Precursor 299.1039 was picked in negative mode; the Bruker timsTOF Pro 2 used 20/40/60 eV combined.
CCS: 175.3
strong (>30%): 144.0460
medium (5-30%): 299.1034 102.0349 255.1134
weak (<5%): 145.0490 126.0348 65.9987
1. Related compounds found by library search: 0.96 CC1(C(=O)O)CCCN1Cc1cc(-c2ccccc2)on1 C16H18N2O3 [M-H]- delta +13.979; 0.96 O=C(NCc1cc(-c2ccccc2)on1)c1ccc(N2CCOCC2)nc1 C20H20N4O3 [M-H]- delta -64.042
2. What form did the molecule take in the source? [M-H]-
3. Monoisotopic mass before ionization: 300.1110
4. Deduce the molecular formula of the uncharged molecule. C16H16N2O4
5. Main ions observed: 255.1134 C15H15N2O2-; 144.0460 C9H6NO-; 126.0348 C9H4N-
6. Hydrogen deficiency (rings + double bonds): 10
7. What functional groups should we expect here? carboxylic acid, amide, benzene ring, piperidine
8. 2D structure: O=C(O)C1CCCCN1C(=O)c1cc(-c2ccccc2)on1
